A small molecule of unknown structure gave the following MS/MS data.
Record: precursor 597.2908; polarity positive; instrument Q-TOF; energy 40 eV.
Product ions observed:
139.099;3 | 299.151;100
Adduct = [2M+H]+
Formula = C16H18N4O2
Name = 2-(2,3-dihydro-1-benzofuran-5-yl)-1-{3-methyl-5H,6H,7H,8H-[1,2,4]triazolo[4,3-a]pyrazin-7-yl}ethan-1-one
Smiles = Cc1nnc2n1CCN(C(=O)Cc1ccc3c(c1)CCO3)C2
